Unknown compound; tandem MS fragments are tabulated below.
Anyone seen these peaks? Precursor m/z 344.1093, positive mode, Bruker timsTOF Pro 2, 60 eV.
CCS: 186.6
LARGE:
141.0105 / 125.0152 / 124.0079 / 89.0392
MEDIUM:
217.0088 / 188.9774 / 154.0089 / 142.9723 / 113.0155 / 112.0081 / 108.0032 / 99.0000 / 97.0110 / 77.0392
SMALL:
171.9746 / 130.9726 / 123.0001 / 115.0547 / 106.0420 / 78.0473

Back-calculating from [M+H]+, 344.1093 - 1.0073 yields a neutral mass of 343.1020 Da.
72 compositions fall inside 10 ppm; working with C16H22ClNO3S (+3.3 ppm; RDBE 6).
Reading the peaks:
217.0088 C9H10ClO2S+, loss of C7H13NO
188.9774 C7H6ClO2S+, loss of C9H17NO
142.9723 C6H4ClS+, loss of C10H19NO3
125.0152 C7H6Cl+, loss of C9H17NO3S; chlorobenzyl
89.0392 C7H5+, loss of C9H18ClNO3S
Fragment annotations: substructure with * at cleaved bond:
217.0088 *Cc1cc(Cl)cc(S(=O)(=O)CC)c1
125.0152 *Cc1cc(*)cc(Cl)c1
The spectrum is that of N-{[3-chloro-5-(ethanesulfonyl)phenyl]methyl}-1-propylcyclopropane-1-carboxamide, C16H22ClNO3S, SMILES CCCC1(C(=O)NCc2cc(Cl)cc(S(=O)(=O)CC)c2)CC1.
